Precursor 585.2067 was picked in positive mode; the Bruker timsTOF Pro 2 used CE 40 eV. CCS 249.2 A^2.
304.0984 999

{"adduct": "[2M+Na]+", "neutral_mass": "281.1086", "formula": "C14H19NO3S"}
